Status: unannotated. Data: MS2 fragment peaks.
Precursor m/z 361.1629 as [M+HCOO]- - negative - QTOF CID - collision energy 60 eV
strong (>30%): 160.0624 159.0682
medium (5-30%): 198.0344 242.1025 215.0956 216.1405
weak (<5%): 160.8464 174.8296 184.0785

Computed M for [M+HCOO]-: 361.1629 - 44.9982 = 316.1647
10 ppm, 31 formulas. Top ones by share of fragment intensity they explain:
C15H20N6O2 -0.2 ppm, 87%
C12H26F2N2O3S +4.7 ppm, 87%
C15H25FN2O2S +8.3 ppm, 82%
Tied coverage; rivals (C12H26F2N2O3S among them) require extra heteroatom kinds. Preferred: C15H20N6O2, -0.2 ppm, RDBE 9.
Key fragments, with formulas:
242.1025 C12H12N5O-, loss of C4H9NO3
215.0956 C11H11N4O-, loss of C5H10N2O3
160.0624 C7H6N5-, loss of C9H15NO4
159.0682 C8H7N4-, loss of C8H14N2O4
Substructures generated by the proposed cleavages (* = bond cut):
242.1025 *C1(O)CCCN(c2cncc(-n3cccn3)n2)C1
160.0624 *N(*)c1cncc(-n2cccn2)n1
Record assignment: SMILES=CNC(=O)CC1(O)CCCN(c2cncc(-n3cccn3)n2)C1; formula=C15H20N6O2
